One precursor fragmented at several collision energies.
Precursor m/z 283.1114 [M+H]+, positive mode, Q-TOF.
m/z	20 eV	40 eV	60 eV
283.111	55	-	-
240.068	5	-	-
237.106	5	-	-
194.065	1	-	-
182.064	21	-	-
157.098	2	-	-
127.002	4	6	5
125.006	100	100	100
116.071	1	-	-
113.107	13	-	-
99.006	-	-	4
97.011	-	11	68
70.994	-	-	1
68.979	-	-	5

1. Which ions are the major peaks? 182.064 C9H12NOS+; 125.006 C6H5OS+; 113.107 C6H13N2+; 97.011 C5H5S+
2. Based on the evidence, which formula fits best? C13H18N2O3S
3. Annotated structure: Cc1cscc1C(=O)N1CCCN(CC(=O)O)CC1
